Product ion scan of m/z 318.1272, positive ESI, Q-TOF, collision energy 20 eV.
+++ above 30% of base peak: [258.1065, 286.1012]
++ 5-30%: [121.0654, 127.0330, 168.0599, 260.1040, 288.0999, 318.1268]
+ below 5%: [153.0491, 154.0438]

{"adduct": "[M+H]+", "precursor_ion": "C16H20N3O2S+", "formula": "C16H19N3O2S", "groups": "amide; methoxy; aniline nitrogen; benzene ring; piperazine; thiazole", "name": "2-methoxy-2-phenyl-1-[4-(1,3-thiazol-2-yl)piperazin-1-yl]ethan-1-one", "smiles": "C1CN(C(=O)C(OC)c2ccccc2)CCN1c1nccs1"}
